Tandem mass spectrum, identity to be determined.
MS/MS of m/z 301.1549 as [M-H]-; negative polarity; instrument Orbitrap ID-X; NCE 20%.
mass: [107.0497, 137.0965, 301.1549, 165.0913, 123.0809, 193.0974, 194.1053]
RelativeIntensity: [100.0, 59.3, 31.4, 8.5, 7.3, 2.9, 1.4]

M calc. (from [M-H]-): 301.1549 + 1.0073 = 302.1622 Da
Within 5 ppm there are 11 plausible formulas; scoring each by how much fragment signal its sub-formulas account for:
C12H23ClN6O 0.0 ppm, 95%
C11H23N6O2P +0.5 ppm, 100%
C10H19FN8O2 +2.2 ppm, 100%
C17H22N2O3 -2.9 ppm, 100%
C8H24FN6O3P -3.2 ppm, 40%
Candidate C17H22N2O3 preferred (-2.9 ppm, RDBE 8); candidates such as C11H23N6O2P achieve the same coverage only with more heteroatom kinds.
Taking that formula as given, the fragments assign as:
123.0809 C8H11O-, loss of C9H10N2O2
107.0497 C7H7O-, loss of C10H14N2O2
Interpreted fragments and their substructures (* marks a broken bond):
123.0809 *COc1ccccc1C
107.0497 *Oc1ccccc1C
Taken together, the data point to Cc1ccccc1OCC(=O)NN=C1CC(=O)CC(C)(C)C1 (C17H22N2O3).
